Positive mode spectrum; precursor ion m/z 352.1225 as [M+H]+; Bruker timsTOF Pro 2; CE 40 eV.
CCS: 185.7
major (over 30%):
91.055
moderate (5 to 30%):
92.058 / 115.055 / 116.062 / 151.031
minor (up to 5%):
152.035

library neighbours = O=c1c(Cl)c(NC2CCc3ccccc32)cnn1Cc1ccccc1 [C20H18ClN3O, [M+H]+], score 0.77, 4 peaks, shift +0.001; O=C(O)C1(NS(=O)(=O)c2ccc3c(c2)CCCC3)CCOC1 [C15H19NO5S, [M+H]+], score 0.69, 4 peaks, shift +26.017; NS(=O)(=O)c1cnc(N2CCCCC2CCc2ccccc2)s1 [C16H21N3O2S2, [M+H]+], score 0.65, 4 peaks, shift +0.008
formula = C20H18ClN3O
smiles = O=C(Nc1ccnn1Cc1ccccc1)C1(c2cccc(Cl)c2)CC1
